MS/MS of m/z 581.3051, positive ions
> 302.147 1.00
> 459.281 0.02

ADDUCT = [2M+Na]+
FORMULA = C14H21N3O3
FRAGMENTS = 302.147 C14H21N3NaO3+
INSTRUMENT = Bruker timsTOF Pro 2
COLLISION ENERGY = 20 eV
CCS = 231.2
